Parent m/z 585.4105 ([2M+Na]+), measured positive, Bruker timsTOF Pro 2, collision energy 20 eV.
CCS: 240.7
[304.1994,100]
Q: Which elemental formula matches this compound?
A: C15H27N3O2
Q: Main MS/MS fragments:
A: 304.1994 C15H27N3NaO2+
